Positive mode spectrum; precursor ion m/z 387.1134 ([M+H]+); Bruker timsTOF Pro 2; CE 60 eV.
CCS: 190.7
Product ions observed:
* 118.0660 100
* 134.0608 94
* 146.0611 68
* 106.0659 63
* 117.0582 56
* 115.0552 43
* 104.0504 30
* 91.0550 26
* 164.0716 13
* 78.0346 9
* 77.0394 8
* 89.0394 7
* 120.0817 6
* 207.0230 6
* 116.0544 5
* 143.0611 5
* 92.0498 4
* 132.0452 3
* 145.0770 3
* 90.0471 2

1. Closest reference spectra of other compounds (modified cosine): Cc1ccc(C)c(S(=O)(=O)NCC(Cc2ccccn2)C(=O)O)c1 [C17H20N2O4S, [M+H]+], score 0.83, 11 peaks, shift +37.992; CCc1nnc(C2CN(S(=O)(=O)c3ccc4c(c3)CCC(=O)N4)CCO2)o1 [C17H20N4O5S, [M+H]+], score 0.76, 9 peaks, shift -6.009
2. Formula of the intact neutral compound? C18H18N4O4S
3. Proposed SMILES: C(=O)(O)C(CNS(=O)(=O)c1cnn(-c2ccccc2)c1)Cc1ccccn1
